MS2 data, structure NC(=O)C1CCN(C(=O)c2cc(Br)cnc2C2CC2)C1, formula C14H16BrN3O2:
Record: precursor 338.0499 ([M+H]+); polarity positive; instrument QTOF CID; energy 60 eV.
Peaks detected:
big peaks, over 30%: 117.058 [C8H7N+]. mid-size peaks, 5 to 30%: 89.039; 90.046; 116.050 [C8H6N+]; 145.053 [C9H7NO+]; 194.966 [C8H6BrN+]. small peaks, up to 5%: 144.046 [C9H6NO+]; 195.973; 197.975.
